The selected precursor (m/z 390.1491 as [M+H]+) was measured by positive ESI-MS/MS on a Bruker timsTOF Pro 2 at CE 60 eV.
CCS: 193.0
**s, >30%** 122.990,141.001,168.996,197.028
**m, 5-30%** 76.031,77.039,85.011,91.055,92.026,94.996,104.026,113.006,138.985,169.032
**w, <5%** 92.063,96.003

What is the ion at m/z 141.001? C6H5O2S+. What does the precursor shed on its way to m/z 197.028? C10H15N3O. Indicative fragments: 77.039 = phenyl. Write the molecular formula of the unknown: C19H23N3O4S. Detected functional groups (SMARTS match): amide; benzene ring; piperidine. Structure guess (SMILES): CCS(=O)(=O)c1cccc(C(=O)N2CCCC(c3noc(C4CC4)n3)C2)c1.
